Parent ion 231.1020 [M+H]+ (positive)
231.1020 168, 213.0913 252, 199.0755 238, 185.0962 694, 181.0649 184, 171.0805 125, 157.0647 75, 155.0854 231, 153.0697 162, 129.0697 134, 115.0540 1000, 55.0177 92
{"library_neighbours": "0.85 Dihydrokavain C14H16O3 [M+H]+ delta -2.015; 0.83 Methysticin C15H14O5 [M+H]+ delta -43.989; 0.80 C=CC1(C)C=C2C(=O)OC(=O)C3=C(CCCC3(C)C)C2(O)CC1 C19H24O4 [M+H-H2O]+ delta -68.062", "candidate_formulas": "C6H16ClFN4O2 (+0.6 ppm), C14H14O3 (+1.9 ppm), C11H15FO4 (-3.1 ppm); 7 CHNOPSFCl formulas within 5 ppm", "formula": "C14H14O3", "class": "Phenylpropanoids and polyketides / Kavalactones", "np_class": "Shikimates and Phenylpropanoids / Styrylpyrones", "smiles": "COC1=CC(=O)OC(C=Cc2ccccc2)C1", "name": "Kawain", "main_family": "Piperaceae", "instrument": "Orbitrap ID-X", "collision_energy": "15% (normalized)"}
